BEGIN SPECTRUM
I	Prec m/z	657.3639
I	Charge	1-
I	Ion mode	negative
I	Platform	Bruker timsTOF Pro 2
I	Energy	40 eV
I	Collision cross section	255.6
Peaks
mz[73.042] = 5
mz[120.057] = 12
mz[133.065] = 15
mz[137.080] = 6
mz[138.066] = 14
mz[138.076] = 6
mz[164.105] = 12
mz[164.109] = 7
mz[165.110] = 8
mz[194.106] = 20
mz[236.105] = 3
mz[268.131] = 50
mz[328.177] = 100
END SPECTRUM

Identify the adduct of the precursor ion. [2M-H]-. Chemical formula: C17H23N5O2. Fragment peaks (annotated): 328.177 C17H22N5O2-, 194.106 C8H12N5O-, 133.065 C9H9O-. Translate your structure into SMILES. CC(Cc1ccc(O)cc1)N(C)C(=O)NC1CCCn2ncnc21.
